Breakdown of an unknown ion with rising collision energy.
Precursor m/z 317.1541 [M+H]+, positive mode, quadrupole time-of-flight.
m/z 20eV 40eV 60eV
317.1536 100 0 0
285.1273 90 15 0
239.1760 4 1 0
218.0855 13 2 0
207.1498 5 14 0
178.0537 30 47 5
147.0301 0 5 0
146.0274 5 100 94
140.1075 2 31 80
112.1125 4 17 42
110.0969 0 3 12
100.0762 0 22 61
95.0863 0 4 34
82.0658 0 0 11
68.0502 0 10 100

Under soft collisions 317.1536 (C14H25N2O4S+) leads; under hard collisions 68.0502 (C4H6N+) leads.
{"fragments": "285.1273 C13H21N2O3S+, 207.1498 C12H19N2O+, 178.0537 C6H12NO3S+, 146.0274 C5H8NO2S+, 140.1075 C8H14NO+, 112.1125 C7H14N+, 110.0969 C7H12N+, 100.0762 C5H10NO+", "formula": "C14H24N2O4S", "smiles": "COC1CC(C(=O)N2CC3CCCC3C2)N(S(C)(=O)=O)C1"}
